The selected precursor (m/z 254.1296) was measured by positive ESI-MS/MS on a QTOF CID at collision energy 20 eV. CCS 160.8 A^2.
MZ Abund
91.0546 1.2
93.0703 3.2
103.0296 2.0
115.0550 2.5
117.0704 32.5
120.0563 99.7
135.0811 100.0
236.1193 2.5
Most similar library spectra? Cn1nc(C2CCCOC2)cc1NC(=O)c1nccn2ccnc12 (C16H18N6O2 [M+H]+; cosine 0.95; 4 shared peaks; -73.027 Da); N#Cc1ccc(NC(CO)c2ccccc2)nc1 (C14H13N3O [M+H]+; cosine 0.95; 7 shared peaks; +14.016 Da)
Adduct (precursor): [M+H]+
Molecular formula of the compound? C15H15N3O
Annotated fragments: 135.0811 C9H11O+; 120.0563 C6H6N3+; 117.0704 C9H9+
Can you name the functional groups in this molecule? alcohol, nitrile, benzene ring, pyridine
Molecular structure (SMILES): CC(CO)(Nc1ccc(C#N)cn1)c1ccccc1
